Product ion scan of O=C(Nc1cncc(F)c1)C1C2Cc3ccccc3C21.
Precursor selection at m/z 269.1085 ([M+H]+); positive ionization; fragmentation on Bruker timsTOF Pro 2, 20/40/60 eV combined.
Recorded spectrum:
113.051	1.000 = C5H6FN2+,
269.109	0.712 = C16H14FN2O+,
128.063	0.418,
129.070	0.379 = C10H9+,
127.055	0.157,
157.066	0.154 = C11H9O+,
96.025	0.099 = C5H3FN+,
139.031	0.092 = C6H4FN2O+,
114.049	0.053,
153.046	0.050 = C7H6FN2O+,
86.041	0.049
